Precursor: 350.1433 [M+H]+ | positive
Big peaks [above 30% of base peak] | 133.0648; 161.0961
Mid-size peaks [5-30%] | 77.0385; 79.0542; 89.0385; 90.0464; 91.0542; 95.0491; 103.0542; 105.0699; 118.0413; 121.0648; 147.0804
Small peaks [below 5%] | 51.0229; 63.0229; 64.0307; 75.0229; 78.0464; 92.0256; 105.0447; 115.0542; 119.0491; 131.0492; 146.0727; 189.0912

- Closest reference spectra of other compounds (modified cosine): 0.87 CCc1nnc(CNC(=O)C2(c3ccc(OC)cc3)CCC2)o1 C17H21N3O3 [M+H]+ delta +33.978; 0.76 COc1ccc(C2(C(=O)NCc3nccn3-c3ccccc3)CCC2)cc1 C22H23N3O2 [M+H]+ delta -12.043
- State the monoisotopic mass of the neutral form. 349.1348
- Molecular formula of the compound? C18H23NO4S
- Ion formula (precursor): C18H24NO4S+
- Annotated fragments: 161.0961 C11H13O+; 133.0648 C9H9O+; 90.0464 C7H6+
- How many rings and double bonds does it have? 8
- Give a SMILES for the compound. COc1ccc(C2(C(=O)N3CC4CCS(=O)(=O)C4C3)CCC2)cc1
- Instrument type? Orbitrap ID-X, MSn scans merged into one pseudo-MS2
- Energy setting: merged NCE 15/20/30/40/60
